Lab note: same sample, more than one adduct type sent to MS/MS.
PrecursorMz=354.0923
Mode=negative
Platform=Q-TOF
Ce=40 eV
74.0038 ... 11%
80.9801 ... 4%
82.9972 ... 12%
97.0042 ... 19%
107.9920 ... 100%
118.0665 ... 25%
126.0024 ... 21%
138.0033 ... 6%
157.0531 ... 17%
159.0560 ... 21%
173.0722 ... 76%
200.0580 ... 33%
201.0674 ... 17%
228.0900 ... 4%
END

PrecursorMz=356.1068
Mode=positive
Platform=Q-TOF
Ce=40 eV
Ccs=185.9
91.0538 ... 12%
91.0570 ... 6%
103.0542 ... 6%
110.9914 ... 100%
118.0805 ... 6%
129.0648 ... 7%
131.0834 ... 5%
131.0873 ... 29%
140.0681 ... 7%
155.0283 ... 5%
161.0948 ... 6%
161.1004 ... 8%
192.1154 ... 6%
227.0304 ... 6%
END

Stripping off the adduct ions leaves 355.0996 from 354.0923 as [M-H]-, 355.0995 from 356.1068 as [M+H]+.
FORMULA: C18H17N3O3S
FRAGMENTS: from the [M+H]+ precursor, 155.0283 C6H7N2OS+; 103.0542 C8H7+; 91.0538 C7H7+
SMILES: O=C(Cn1nc(-c2cccs2)oc1=O)NC1(c2ccccc2)CCC1
